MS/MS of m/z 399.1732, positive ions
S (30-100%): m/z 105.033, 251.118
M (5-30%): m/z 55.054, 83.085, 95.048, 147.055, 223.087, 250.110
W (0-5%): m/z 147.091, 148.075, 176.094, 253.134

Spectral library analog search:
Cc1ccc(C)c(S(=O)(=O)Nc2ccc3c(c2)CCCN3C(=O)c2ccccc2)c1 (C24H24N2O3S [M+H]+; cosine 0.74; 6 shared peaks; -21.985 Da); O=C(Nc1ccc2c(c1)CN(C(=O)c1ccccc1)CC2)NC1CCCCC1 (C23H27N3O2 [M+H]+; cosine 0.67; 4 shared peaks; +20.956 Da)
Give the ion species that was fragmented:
[M+H]+
Identify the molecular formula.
C22H26N2O3S
Precursor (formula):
C22H27N2O3S+
Top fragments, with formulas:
251.118 C16H15N2O+, 250.110 C16H14N2O+, 223.087 C14H11N2O+, 105.033 C7H5O+, 83.085 C6H11+, 55.054 C4H7+
Diagnostic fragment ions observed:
105.033 = benzoyl
Molecular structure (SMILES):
O=C(c1ccccc1)N1CCCc2ccc(NS(=O)(=O)C3CCCCC3)cc21
MS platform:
Orbitrap ID-X
Energy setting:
60% (normalized)
